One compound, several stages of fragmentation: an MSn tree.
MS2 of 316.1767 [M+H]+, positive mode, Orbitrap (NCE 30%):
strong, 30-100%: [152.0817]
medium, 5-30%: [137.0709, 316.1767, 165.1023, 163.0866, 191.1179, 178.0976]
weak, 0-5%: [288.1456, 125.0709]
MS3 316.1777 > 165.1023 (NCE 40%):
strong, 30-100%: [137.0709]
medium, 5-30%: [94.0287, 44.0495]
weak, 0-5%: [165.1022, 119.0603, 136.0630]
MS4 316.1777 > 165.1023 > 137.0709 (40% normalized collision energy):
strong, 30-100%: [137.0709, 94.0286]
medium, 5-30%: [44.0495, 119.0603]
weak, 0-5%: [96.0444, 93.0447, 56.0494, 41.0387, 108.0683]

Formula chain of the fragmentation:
C16H22N5O2+ -(C7H9N3O)-> C9H13N2O+ -(C2H4)-> C7H9N2O+
MolecularFormula: C16H21N5O2
Top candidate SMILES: N1(c2cccc(OCC)n2)CCN(c2nccc(OC)n2)CC1
